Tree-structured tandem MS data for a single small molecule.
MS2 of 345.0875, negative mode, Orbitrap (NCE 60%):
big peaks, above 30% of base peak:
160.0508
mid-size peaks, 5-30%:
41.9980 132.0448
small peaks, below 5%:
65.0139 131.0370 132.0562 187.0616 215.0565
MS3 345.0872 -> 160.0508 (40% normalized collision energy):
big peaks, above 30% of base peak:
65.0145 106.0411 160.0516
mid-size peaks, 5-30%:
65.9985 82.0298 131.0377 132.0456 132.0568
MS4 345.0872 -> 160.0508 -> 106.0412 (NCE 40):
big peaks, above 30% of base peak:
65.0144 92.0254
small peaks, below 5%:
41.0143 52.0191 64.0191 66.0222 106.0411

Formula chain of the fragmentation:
C15H14ClN6O2- -(C7H8ClN3O)-> C8H6N3O- -(C3H2O)-> C5H4N3-
- What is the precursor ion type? [M-H]-
- What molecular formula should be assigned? C15H15ClN6O2
- Annotated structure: O=C(c1nn(CC)cc1Cl)N1CCc2nc3cc[nH]n3c(=O)c2C1
